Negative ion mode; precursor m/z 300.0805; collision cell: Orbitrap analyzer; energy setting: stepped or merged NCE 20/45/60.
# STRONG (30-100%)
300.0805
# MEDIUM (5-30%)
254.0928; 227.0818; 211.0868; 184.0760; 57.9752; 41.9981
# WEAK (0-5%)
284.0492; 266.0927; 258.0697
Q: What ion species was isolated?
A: [M-H]-
Q: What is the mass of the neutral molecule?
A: 301.0885
Q: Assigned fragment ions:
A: 284.0492 C14H10N3O2S-, 258.0697 C13H12N3OS-, 254.0928 C14H12N3O2-, 211.0868 C13H11N2O-, 41.9981 CNO-
Q: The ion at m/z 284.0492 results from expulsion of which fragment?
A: CH4
Q: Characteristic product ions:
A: 41.9981 = cyanate
Q: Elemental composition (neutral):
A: C15H15N3O2S
Q: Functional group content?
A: lactam, thioether, benzene ring, pyrimidine
Q: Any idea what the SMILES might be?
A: CSc1nc(=O)c2c([nH]1)NC(=O)CC2c1ccc(C)cc1
